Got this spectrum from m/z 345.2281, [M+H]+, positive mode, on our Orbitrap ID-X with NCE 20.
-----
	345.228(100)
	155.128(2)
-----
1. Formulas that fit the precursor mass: C19H28N4O2 (-1.2 ppm), C14H29ClN8 (+1.3 ppm), C14H28F4N4O (+2.6 ppm), C18H32O6 (+2.7 ppm); 13 CHNOPSFCl formulas within 5 ppm
2. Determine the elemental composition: C19H28N4O2
3. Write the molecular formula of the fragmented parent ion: C19H29N4O2+
4. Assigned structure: CC(C)(C)c1ccc(N2CC3CN(C(=O)C4CCCO4)CC3C2)nn1
